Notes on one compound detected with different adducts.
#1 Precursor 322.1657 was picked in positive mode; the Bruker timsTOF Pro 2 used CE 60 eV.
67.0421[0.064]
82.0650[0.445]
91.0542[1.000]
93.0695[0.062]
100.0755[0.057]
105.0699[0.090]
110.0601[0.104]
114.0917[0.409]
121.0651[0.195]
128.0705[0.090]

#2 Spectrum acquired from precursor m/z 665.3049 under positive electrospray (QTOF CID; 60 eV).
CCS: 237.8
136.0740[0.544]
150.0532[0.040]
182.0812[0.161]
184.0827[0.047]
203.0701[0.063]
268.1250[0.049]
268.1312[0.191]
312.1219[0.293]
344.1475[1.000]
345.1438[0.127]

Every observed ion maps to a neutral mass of 321.1584 from 322.1657 as [M+H]+, 321.1578 from 665.3049 as [2M+Na]+.
Composition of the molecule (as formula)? C17H23NO5. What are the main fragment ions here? from the [M+H]+ precursor, 121.0651 C8H9O+, 114.0917 C6H12NO+, 110.0601 C6H8NO+, 91.0542 C7H7+, 82.0650 C5H8N+. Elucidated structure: COCC1(C(=O)O)CCCN1C(=O)CCc1ccccc1OC.
